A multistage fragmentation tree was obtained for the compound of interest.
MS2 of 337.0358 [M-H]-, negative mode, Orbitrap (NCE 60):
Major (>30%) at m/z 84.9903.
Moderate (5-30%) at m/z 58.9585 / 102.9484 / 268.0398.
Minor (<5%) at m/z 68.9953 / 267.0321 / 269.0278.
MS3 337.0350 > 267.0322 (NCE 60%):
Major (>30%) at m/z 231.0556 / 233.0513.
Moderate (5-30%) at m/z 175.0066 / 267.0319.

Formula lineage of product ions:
C16H9ClF3N2O- -(CHF3)-> C15H8ClN2O-
Question: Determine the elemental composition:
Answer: C16H10ClF3N2O
Question: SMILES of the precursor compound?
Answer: FC(F)(F)Oc1ccc(Nc2ccc3cccc(Cl)c3n2)cc1
